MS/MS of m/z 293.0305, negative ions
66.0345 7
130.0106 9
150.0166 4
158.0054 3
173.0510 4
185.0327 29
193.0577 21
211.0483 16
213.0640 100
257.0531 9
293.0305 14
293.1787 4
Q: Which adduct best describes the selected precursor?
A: [M-H]-
Q: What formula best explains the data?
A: C11H10ClF3N2O2
Q: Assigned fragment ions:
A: 213.0640 C10H8F3N2-; 193.0577 C10H7F2N2-; 185.0327 C8H4F3N2-
Q: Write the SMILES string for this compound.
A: O=C(O)C1CCCN1c1ncc(C(F)(F)F)cc1Cl
Q: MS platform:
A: Orbitrap ID-X
Q: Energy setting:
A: 20% (normalized)
